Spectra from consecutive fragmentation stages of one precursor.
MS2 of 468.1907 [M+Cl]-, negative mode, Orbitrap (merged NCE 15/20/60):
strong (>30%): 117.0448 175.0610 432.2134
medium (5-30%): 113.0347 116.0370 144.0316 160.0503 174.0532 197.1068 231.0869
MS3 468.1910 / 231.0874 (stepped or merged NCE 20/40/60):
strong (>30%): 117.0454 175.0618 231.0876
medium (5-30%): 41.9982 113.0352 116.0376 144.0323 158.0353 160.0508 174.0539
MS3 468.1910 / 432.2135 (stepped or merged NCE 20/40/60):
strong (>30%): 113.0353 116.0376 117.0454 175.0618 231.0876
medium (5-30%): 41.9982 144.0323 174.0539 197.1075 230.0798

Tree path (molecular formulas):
C23H27ClN7O2-, minus ClH gives C23H26N7O2-
1. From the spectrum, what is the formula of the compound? C23H27N7O2
2. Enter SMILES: c1cccc(NC2(c3nnnn3-c3ccc(C(=O)NNC(=O)CC)cc3)CCCCC2)c1
